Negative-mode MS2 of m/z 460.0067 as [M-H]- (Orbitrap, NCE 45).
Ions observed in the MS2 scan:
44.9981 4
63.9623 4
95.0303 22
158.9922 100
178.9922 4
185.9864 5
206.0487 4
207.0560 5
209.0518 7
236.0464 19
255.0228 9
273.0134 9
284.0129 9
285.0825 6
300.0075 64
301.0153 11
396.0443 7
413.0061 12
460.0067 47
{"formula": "C19H12FN3O6S2", "smiles": "N#CC(=Cc1cccn1S(=O)(=O)c1cccc([N+](=O)[O-])c1)S(=O)(=O)c1ccc(F)cc1", "name": "AMZ30"}
